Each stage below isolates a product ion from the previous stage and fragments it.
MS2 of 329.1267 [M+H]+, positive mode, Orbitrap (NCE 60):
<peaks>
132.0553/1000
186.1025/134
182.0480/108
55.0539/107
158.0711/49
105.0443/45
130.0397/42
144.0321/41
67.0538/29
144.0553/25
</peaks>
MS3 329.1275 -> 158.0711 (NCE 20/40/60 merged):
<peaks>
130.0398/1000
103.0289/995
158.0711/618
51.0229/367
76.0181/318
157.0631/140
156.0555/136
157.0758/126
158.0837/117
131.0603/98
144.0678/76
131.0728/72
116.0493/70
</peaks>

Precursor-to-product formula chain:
C16H18ClN6+ -(C7H10ClN3)-> C9H8N3+
Question: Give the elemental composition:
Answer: C16H17ClN6
Question: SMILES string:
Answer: CN(c1ncc(Cl)cn1)C1CCN(c2ccnc(C#N)c2)CC1
Question: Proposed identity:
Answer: 4-{4-[(5-chloropyrimidin-2-yl)(methyl)amino]piperidin-1-yl}pyridine-2-carbonitrile
